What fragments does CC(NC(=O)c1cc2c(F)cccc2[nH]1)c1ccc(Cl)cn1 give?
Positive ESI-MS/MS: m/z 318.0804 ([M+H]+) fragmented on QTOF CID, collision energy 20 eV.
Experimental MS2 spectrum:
Abundant (>30%): 140.0268; 157.0534; 318.0808 [C16H14ClFN3O+]
Less abundant (5-30%): 162.0357 [C9H5FNO+]; 179.0627; 183.0329 [C8H8ClN2O+]; 301.0547 [C16H11ClFN2O+]
Collision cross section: 174.9
